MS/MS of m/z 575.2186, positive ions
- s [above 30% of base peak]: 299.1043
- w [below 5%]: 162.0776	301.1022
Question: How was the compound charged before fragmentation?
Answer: [2M+Na]+
Question: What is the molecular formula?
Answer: C11H20N2O4S
Question: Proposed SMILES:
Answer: COC1CC(C(=O)N2CCCC2)N(S(C)(=O)=O)C1
Question: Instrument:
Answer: Bruker timsTOF Pro 2
Question: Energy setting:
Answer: 60 eV
Question: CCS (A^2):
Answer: 223.0
